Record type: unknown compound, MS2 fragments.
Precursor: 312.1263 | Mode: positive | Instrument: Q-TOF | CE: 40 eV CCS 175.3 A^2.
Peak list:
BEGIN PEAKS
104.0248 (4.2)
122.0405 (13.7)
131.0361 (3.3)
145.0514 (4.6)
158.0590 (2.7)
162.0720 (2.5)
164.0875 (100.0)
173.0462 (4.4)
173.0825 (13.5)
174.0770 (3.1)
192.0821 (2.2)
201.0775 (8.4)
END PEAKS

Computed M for [M+H]+: 312.1263 - 1.0073 = 311.1190
Elemental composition C16H14FN5O (+2.5 ppm, RDBE 12), picked from 35 formulas within 10 ppm.
Consistent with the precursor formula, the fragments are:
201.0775 C10H9N4O+, loss of C6H6FN
174.0770 C8H8N5+, loss of C8H7FO
173.0825 C9H9N4+, loss of C7H6FNO
173.0462 C8H5N4O+, loss of C8H10FN
164.0875 C10H11FN+, loss of C6H4N4O
145.0514 C7H5N4+, loss of C9H10FNO
122.0405 C7H5FN+, loss of C9H10N4O
104.0248 C5H2N3+, loss of C11H13FN2O
Everything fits N#Cc1cnc(NC2CCCN(c3ccccc3F)C2=O)cn1, a C16H14FN5O molecule.
